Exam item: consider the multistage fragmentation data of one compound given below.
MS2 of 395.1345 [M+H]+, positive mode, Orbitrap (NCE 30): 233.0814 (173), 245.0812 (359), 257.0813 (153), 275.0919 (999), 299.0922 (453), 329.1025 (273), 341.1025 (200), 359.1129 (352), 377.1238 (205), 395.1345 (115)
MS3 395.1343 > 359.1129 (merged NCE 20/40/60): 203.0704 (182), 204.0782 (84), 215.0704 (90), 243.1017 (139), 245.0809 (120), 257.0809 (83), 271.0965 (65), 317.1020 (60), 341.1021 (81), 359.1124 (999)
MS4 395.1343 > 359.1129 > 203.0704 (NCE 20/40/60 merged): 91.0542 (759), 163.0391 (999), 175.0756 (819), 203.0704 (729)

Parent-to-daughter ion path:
C19H23O9+ -(H4O2)-> C19H19O7+ -(C7H8O4)-> C12H11O3+
formula	C19H22O9
class	Carbohydrates and carbohydrate conjugates
np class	Polyketides; Chromanes; Chromones
smiles	CC(=O)Cc1cc(=O)c2c(C)cc(O)c(C3OC(CO)C(O)C(O)C3O)c2o1
name	Aloeresin B
main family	Asphodelaceae
